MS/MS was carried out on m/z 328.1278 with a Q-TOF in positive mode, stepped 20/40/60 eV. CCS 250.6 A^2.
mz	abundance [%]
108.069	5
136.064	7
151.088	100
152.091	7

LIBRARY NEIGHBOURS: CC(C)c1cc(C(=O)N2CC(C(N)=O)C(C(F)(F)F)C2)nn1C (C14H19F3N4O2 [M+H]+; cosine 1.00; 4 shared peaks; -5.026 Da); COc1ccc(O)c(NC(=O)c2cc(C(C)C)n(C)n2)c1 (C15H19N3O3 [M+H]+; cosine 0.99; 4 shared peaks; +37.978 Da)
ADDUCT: [M+H]+
FORMULA: C15H16F3N3O2
SMILES: CC(C)c1cc(C(=O)Nc2cc(F)ccc2OC(F)F)nn1C
